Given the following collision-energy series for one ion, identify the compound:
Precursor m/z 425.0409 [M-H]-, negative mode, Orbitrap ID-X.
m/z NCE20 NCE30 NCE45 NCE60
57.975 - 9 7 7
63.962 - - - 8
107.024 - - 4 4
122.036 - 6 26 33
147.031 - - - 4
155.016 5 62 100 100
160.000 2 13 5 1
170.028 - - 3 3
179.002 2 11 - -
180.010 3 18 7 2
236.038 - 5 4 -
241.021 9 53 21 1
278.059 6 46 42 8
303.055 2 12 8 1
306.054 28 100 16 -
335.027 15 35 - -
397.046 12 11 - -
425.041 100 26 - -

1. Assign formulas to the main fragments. 397.046 C15H17N4O3S3-; 335.027 C13H11N4O3S2-; 241.021 C8H9N4OS2-; 160.000 C4H6N3S2-
2. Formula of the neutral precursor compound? C16H18N4O4S3
3. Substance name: N-[5-(ETHYLSULFANYL)-1,3,4-THIADIAZOL-2-YL]-1-(4-METHYLBENZENESULFONYL)-5-OXOPYRROLIDINE-2-CARBOXAMIDE
4. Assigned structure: c1(NC(=O)C2CCC(=O)N2S(=O)(=O)c2ccc(C)cc2)nnc(SCC)s1
